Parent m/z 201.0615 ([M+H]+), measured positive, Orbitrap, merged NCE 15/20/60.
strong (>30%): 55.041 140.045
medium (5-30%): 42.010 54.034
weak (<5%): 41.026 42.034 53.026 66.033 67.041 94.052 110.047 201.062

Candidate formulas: C4H10F2N4OS (-0.6 ppm), C6H8N4O4 (-1.7 ppm), C6H14ClFN2S (-4.0 ppm); 4 CHNOPSFCl formulas within 5 ppm
Top-ranked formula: C6H8N4O4
Chemotaxonomic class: Imidazoles
Q: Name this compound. ronidazole
Structure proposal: Cn1c([N+](=O)[O-])cnc1COC(N)=O
